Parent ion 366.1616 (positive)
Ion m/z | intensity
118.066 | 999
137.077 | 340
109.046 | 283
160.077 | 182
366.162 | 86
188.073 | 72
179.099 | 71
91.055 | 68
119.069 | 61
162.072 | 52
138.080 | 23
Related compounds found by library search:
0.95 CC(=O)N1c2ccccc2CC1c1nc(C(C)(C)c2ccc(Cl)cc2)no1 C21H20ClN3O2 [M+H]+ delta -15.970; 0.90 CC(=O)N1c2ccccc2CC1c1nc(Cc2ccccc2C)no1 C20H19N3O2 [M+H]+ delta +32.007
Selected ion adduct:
[M+H]+
Which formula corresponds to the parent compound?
C21H20FN3O2
Q: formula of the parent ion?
C21H21FN3O2+
Signature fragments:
109.046 = fluorobenzyl
Functional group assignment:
amide; benzene ring; aryl fluoride
Suggested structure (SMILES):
CC(=O)N1c2ccccc2CC1c1nc(C(C)(C)c2cccc(F)c2)no1
Instrument:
Bruker timsTOF Pro 2
Energy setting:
20/40/60 eV combined
CCS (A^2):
182.9
